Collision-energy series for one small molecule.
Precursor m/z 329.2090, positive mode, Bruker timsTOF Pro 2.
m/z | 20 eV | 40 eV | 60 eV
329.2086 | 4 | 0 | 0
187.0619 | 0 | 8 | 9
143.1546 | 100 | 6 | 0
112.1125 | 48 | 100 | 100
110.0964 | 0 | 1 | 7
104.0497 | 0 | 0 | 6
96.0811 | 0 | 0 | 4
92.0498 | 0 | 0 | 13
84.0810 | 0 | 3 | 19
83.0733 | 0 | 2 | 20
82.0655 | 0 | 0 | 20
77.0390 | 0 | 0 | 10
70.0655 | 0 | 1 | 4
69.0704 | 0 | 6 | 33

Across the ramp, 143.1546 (C8H19N2+) is the base peak at the low end and 112.1125 (C7H14N+) at the high end.
Adduct	[M+H]+
Formula	C17H24N6O
Smiles	CC1CN(C)CCC1N(C)C(=O)Nc1cnn(-c2ccccc2)n1
Name	1-(1,3-dimethylpiperidin-4-yl)-1-methyl-3-(2-phenyl-2H-1,2,3-triazol-4-yl)urea
